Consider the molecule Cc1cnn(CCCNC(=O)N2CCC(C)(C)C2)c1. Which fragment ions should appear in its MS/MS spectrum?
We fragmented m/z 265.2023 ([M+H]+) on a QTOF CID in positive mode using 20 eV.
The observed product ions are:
-----
166.0983 : 100 = C8H12N3O+
100.1123 : 41 = C6H14N+
183.1502 : 20 = C10H19N2O+
265.2031 : 15 = C14H25N4O+
123.0924 : 5 = C7H11N2+
-----
Ion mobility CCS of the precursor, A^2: 166.7
